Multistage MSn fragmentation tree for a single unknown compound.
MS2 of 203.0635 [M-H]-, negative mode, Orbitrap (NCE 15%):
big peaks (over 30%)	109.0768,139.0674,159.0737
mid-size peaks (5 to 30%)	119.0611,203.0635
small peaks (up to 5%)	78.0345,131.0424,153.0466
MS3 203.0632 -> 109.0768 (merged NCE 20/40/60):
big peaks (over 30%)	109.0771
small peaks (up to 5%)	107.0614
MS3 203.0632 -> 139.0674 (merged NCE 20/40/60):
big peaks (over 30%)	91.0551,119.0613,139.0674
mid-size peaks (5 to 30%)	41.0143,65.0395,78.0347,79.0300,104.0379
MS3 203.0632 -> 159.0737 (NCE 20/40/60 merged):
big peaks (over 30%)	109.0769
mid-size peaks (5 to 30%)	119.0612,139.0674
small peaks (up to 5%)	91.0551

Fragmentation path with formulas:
C8H9F2N2O2- -(C2F2O2)-> C6H9N2-
C8H9F2N2O2- -(CHFO2)-> C7H8FN2-
C8H9F2N2O2- -(CO2)-> C7H9F2N2-
Formula	C8H10F2N2O2
Smiles	Cc1nn(C(F)F)c(C)c1CC(=O)O
